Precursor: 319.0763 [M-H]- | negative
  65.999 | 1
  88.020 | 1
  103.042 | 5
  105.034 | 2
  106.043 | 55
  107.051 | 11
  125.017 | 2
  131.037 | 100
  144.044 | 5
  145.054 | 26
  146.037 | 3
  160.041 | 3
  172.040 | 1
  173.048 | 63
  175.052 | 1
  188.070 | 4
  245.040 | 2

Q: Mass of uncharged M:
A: 320.0831
Q: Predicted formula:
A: C15H16N2O4S
Q: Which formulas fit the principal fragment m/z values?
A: 146.037 C9H6O2-; 145.054 C9H7NO-; 144.044 C9H6NO-; 131.037 C8H5NO-; 107.051 C7H7O-; 106.043 C7H6O-; 103.042 C7H5N-
Q: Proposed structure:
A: COc1cc(C(=O)NCCc2nc(C(=O)O)cs2)ccc1C
Q: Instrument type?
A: Bruker timsTOF Pro 2
Q: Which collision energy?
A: 60 eV
Q: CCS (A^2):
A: 177.1
